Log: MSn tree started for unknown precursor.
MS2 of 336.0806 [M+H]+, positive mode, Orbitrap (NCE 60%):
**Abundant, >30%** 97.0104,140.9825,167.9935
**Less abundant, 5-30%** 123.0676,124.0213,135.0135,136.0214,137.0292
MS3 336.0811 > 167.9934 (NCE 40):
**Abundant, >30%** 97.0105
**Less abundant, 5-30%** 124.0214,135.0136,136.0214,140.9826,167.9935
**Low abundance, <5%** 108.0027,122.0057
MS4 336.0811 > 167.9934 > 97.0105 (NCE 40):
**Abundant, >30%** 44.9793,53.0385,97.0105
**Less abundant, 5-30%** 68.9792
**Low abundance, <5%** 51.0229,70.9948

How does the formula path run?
C11H14N9S2+ -(C4H8N8)-> C7H6NS2+
1. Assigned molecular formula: C11H13N9S2
2. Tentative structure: Cn1nnnc1SCc1cccc(CSc2nnnn2C)n1
3. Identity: 2,6-bis{[(1-methyl-1H-tetraazol-5-yl)sulfanyl]methyl}pyridine
